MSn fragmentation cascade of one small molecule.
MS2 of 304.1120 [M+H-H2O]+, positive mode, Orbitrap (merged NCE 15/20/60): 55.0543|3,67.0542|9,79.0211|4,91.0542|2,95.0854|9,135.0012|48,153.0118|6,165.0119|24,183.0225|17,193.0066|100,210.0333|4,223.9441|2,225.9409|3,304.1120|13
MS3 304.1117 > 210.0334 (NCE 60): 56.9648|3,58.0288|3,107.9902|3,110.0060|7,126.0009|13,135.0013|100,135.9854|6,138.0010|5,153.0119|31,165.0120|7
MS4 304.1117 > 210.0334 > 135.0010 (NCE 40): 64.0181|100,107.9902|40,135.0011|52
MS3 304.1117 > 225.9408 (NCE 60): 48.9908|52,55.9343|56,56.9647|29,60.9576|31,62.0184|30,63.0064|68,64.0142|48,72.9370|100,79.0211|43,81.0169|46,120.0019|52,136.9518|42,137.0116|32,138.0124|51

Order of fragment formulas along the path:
C15H18N3O2S+ -(C7H10)-> C8H8N3O2S+ -(C2H5NO2)-> C6H3N2S+
Formula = C15H19N3O3S
Smiles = c12ccsc1ncn(CC(=O)NCC1(O)CCCCC1)c2=O
